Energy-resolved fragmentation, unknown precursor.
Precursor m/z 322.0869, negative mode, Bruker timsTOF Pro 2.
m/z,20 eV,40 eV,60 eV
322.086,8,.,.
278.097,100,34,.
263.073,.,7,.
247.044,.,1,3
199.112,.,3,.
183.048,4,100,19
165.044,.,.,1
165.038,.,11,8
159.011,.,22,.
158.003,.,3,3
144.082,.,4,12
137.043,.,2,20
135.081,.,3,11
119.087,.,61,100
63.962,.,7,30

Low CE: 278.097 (C13H16N3O2S-) most intense. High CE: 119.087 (C9H11-) most intense.
1. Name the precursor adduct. [M-H]-
2. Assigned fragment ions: 278.097 C13H16N3O2S-; 183.048 C9H11O2S-; 165.038 C9H9OS-; 137.043 C8H9S-; 119.087 C9H11-; 63.962 O2S-
3. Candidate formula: C14H17N3O4S
4. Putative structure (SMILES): Cc1cc(C)c(S(=O)(=O)Nc2cnn(C)c2C(=O)O)c(C)c1
